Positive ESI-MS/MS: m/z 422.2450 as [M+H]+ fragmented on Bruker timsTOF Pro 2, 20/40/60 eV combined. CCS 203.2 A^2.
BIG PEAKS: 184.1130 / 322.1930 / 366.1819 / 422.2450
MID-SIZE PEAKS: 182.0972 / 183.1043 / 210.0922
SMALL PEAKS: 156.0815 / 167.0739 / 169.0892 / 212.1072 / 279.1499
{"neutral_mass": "421.2365", "formula": "C25H31N3O3", "fragments": "366.1819 C21H24N3O3+, 322.1930 C20H24N3O+, 210.0922 C14H12NO+, 184.1130 C13H14N+, 182.0972 C13H12N+", "groups": "amide; carbamate; benzene ring; pyridine; pyrrolidine", "smiles": "Cc1ccc2nc(C3CC3)cc(C(=O)N3CC4CN(C(=O)OC(C)(C)C)CC4C3)c2c1"}
